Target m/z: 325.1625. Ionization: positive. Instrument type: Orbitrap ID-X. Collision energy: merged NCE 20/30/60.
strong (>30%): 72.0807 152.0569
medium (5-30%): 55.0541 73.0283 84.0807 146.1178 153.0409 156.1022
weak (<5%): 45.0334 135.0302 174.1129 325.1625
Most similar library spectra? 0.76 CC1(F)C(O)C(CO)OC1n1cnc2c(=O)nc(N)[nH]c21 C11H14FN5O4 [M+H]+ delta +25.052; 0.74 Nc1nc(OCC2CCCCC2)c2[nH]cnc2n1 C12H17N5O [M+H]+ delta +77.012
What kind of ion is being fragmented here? [M+H]+
Neutral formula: C13H20N6O4
What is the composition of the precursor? C13H21N6O4+
Exercise: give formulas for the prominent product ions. 156.1022 C8H14NO2+, 152.0569 C5H6N5O+, 146.1178 C7H16NO2+, 84.0807 C5H10N+, 73.0283 C3H5O2+, 72.0807 C4H10N+, 55.0541 C4H7+, 45.0334 C2H5O+
Compound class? Organic acids and derivatives > Carboxylic acids and derivatives > Amino acids, peptides, and analogues
Any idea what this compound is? Valacyclovir
Structure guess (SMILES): CC(C)C(N)C(=O)OCCOCn1cnc2c(=O)nc(N)[nH]c21
